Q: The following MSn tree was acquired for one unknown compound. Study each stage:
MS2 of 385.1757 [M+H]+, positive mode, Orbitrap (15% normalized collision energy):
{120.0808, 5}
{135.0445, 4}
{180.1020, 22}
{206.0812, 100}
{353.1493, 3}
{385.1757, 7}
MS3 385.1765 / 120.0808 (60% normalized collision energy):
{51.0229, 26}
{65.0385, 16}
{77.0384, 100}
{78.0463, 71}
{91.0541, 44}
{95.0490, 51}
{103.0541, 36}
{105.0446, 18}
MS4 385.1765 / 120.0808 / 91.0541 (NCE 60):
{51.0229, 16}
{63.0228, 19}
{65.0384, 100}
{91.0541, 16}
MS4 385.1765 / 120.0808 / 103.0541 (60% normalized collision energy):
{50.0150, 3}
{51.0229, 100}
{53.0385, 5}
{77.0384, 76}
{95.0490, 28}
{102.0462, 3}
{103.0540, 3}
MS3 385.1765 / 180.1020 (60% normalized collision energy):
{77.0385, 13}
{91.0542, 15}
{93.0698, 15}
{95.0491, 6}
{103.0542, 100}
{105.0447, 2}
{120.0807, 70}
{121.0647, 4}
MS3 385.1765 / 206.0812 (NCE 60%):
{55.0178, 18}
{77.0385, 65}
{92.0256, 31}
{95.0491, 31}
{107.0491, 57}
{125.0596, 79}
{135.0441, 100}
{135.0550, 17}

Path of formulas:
C21H25N2O5+, minus C13H15NO5 gives C8H10N+, minus CH3N gives C7H7+
C21H25N2O5+, minus C13H15NO5 gives C8H10N+, minus H3N gives C8H7+
C21H25N2O5+, minus C11H11NO3 gives C10H14NO2+
C21H25N2O5+, minus C10H13NO2 gives C11H12NO3+
- Molecular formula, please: C21H24N2O5
- Resolved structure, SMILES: COC(=O)C(Cc1ccccc1)NC(=O)CCNC(=O)c1cccc(OC)c1
